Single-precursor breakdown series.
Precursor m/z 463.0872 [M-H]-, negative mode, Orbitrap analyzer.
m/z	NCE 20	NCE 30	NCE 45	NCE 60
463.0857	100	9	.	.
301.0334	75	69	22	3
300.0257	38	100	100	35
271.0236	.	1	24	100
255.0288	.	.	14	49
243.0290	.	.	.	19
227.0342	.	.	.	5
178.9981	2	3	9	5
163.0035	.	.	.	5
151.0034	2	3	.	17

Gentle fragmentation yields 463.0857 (C21H19O12-) as the main ion, while stronger fragmentation makes 271.0236 (C14H7O6-) the main ion.
Assigned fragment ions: 301.0334 C15H9O7-; 300.0257 C15H8O7-; 271.0236 C14H7O6-; 255.0288 C14H7O5-; 151.0034 C7H3O4-. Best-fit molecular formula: C21H20O12. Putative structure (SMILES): Oc1ccc(-c2oc3cc(O)cc(O)c3c(=O)c2OC2OC(CO)C(O)C(O)C2O)cc1O. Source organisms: Hypericum perforatum, Malus pumila, Malus domestica, among others.
